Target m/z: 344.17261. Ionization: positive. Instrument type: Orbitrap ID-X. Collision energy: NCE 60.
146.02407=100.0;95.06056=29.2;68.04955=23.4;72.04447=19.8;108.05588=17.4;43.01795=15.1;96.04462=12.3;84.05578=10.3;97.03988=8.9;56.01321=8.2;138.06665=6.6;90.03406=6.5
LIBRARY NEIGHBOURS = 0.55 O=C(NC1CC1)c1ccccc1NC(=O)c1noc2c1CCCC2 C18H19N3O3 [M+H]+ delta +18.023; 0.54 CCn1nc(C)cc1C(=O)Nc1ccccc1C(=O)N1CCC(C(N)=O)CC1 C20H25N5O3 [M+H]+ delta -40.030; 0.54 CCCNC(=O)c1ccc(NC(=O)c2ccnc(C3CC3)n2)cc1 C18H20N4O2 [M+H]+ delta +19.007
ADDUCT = [M+H]+
CANDIDATE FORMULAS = C11H27Cl2N7O (-0.2 ppm), C17H21N5O3 (+2.6 ppm), C16H26ClN3O3 (-2.7 ppm), C13H25F3N3O2P (+4.9 ppm); 20 CHNOPSFCl formulas within 5 ppm
FORMULA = C17H21N5O3
FRAGMENTS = 146.02407 C8H4NO2+; 108.05588 C5H6N3+; 95.06056 C5H7N2+; 72.04447 C3H6NO+; 68.04955 C4H6N+
SMILES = Cc1nc(C2CCN(C(=O)Nc3ccc(C(=O)N(C)C)cc3)C2)no1
